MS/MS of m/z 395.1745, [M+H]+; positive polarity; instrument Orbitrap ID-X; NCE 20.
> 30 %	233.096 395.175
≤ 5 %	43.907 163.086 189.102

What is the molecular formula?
C18H26N4O4S
Exercise: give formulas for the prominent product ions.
233.096 C9H17N2O3S+
Rings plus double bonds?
8
Inferred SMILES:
n1c(C)c(-c2ccco2)c(C)n1CCNC(=O)C1CCN(S(C)(=O)=O)CC1
